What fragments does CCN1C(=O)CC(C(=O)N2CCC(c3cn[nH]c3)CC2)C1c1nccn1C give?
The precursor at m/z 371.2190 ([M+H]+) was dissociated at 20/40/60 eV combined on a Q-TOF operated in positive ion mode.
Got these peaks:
371.2204 100 <C19H27N6O2+> | 138.1035 34 <C7H12N3+> | 178.0985 25 <C9H12N3O+> | 135.0931 17 <C8H11N2+> | 220.1090 16 <C11H14N3O2+> | 81.0461 9 <C4H5N2+> | 150.0671 8 <C7H8N3O+> | 83.0617 7 <C4H7N2+> | 121.0770 7 <C7H9N2+> | 326.1628 7 <C17H20N5O2+> | 119.0614 6 <C7H7N2+> | 192.1138 5 <C10H14N3O+> | 175.0513 5 <C9H7N2O2+> | 244.1565 4 <C13H18N5+> | 176.1191 4 <C10H14N3+> | 150.1033 3 <C8H12N3+>
